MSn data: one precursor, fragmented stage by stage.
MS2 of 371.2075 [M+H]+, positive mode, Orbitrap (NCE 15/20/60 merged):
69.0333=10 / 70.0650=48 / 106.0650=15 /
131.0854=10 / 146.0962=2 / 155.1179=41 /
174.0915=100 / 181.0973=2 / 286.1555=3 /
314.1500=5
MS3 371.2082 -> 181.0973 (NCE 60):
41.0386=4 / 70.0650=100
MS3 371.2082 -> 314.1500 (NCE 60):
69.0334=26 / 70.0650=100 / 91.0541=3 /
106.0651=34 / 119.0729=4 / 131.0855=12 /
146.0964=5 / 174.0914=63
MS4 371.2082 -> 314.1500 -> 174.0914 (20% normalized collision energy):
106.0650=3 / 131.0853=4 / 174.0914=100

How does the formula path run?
C20H27N4O3+ -(C11H14N2O)-> C9H13N2O2+
C20H27N4O3+ -(C3H7N)-> C17H20N3O3+ -(C6H8N2O2)-> C11H12NO+
Q: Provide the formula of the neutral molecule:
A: C20H26N4O3
Q: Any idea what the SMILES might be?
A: O=C(NC1CC1)C1CCCN1C(=O)NCc1ccc(N2CCCC2=O)cc1
